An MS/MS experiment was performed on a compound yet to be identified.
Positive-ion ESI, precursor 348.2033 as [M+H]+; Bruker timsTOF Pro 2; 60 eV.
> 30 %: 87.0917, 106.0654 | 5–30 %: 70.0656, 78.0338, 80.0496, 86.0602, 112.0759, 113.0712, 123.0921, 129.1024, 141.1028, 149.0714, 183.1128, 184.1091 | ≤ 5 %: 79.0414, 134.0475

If [M+H]+ is correct, the neutral compound is 348.2033 - 1.0073 = 347.1960 Da.
Tolerance 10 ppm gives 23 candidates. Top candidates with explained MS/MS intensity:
C17H25N5O3 +0.8 ppm, 100%
C11H26N9O2P +3.8 ppm, 100%
C15H24F3N5O +7.9 ppm, 100%
Tied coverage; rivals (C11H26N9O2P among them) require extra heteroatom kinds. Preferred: C17H25N5O3, +0.8 ppm, RDBE 8.
Fragment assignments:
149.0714 C8H9N2O+, loss of C9H17N3O2
129.1024 C6H13N2O+, loss of C11H13N3O2
112.0759 C6H10NO+, loss of C11H16N4O2
106.0654 C7H8N+, loss of C10H18N4O3
87.0917 C4H11N2+, loss of C13H15N3O3
Annotation: C(C)(=O)N1CCN(C(=O)CCNC(=O)NC(C)c2cccnc2)CC1, C17H25N5O3
Spatial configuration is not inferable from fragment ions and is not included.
